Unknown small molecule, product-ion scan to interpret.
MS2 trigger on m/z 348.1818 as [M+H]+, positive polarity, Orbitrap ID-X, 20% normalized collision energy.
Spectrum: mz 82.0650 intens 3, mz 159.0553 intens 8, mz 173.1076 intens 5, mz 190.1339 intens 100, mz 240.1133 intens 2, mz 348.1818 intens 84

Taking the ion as [M+H]+, the neutral mass is 348.1818 - 1.0073 = 347.1745 Da.
Entry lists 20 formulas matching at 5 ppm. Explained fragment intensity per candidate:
C20H21N5O -0.2 ppm, 100%
C12H23ClFN9 -1.1 ppm, 96%
C15H21F4N5 +3.5 ppm, 93%
C17H22FN5O2 -3.5 ppm, 100%
Result: C20H21N5O (-0.2 ppm, RDBE 13). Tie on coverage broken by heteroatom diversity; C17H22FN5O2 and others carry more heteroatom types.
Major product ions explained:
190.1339 C11H16N3+, loss of C9H6N2O
173.1076 C11H13N2+, loss of C9H9N3O
159.0553 C9H7N2O+, loss of C11H15N3
82.0650 C5H8N+, loss of C15H14N4O
Assigned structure O=C(Cc1[nH]nc2ccccc12)N1Cc2ncccc2N2CCCC2C1; molecular formula C20H21N5O.
